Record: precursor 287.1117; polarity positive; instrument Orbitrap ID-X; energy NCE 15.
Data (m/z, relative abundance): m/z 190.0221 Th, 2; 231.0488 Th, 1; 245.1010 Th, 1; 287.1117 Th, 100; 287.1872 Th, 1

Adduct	[M+H]+
Formula	C12H13F3N4O
Smiles	CCC(C)C1=NN(c2ccc(C(F)(F)F)nn2)C(=O)C1
